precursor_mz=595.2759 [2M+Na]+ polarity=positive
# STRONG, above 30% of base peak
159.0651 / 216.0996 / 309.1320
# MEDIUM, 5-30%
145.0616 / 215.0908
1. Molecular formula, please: C15H18N4O2
2. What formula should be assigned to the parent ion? C30H36N8NaO4+
3. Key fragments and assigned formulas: 309.1320 C15H18N4NaO2+; 216.0996 C11H15NNaO2+; 215.0908 C9H12N4NaO+; 145.0616 C8H10NaO+
4. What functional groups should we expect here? amide; benzene ring
5. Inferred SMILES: CC(Oc1ccccc1)C(=O)NC1CCCn2ncnc21
6. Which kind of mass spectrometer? Bruker timsTOF Pro 2
7. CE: 60 eV
8. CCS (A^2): 242.9
